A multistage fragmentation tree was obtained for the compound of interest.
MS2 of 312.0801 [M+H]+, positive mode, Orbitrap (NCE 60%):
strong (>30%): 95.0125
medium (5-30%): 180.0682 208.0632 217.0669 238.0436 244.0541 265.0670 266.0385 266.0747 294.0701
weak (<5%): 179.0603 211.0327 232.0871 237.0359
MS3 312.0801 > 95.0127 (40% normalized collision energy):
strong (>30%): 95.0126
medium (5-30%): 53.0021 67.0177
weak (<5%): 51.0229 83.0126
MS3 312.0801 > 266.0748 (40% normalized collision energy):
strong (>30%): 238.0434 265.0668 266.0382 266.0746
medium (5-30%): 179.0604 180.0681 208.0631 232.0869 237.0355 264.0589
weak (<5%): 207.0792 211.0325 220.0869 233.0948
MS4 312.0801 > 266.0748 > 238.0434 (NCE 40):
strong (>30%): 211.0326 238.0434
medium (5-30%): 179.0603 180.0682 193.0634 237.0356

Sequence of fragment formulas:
C16H14N3O2S+ -(C11H11N3S)-> C5H3O2+
C16H14N3O2S+ -(CH2O2)-> C15H12N3S+ -(C2H4)-> C13H8N3S+
formula	C16H13N3O2S
smiles	O=C(Nc1ccccc1-c1cn2c(n1)SCC2)c1ccco1
